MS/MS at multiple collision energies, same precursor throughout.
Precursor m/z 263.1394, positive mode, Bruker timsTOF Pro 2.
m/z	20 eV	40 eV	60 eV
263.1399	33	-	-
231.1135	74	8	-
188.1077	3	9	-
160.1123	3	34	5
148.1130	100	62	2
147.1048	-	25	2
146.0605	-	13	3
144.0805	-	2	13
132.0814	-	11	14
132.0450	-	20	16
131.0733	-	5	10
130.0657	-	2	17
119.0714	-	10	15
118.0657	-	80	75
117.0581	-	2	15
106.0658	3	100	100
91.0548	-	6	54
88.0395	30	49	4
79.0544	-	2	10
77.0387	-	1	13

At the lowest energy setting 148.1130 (C10H14N+) is the base peak; at the highest, 106.0658 (C7H8N+) is.
PRECURSOR_TYPE: [M+H]+. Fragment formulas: 231.1135 C13H15N2O2+; 160.1123 C11H14N+; 148.1130 C10H14N+; 147.1048 C10H13N+; 146.0605 C9H8NO+; 144.0805 C10H10N+; 132.0814 C9H10N+; 132.0450 C8H6NO+. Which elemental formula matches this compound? C14H18N2O3. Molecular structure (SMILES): COC(=O)NCC(=O)N1CCCCc2ccccc21.
